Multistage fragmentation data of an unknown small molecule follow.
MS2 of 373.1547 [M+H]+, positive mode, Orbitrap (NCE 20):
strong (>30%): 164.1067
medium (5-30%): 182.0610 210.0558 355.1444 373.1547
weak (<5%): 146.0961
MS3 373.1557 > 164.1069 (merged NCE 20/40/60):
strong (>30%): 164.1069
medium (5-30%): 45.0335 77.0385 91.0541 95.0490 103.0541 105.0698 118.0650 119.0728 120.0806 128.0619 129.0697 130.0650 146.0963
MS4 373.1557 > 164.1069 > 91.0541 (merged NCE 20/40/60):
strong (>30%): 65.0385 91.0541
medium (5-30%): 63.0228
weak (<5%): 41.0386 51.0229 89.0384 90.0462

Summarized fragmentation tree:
C20H22FN2O4+ -(C10H8FNO3)-> C10H14NO+ -(C3H7NO)-> C7H7+
Predicted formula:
C20H21FN2O4
In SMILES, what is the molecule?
O=C(COc1ccc(F)cc1)NCC(=O)N1CCOC(c2ccccc2)C1
